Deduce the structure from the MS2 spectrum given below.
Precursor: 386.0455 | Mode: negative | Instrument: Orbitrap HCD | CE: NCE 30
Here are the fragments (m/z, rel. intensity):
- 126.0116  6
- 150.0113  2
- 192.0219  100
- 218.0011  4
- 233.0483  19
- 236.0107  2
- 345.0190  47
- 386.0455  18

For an [M-H]- ion, the uncharged species has mass 386.0455 + 1.0073 = 387.0528 Da.
My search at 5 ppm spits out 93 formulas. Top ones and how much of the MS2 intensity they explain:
C12H12Cl2FN9O +0.5 ppm, 100%
C17H10F5NO4 -0.6 ppm, 100%
C15H13ClF3N5S -1.2 ppm, 100%
C19H15Cl2N3O2 -3.5 ppm, 100%
In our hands C19H15Cl2N3O2 and C17H10F5NO4 covered the product ions equally; we went with C19H15Cl2N3O2 (-3.5 ppm, RDBE 13).
Reading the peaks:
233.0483 C12H10ClN2O-, loss of C7H4ClNO
126.0116 C6H5ClN-, loss of C13H9ClN2O2
Top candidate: CCMI, C19H15Cl2N3O2, SMILES Cc1cc(C(=CNc2ccc(Cl)cc2)C(=O)Nc2ccc(Cl)cc2)on1
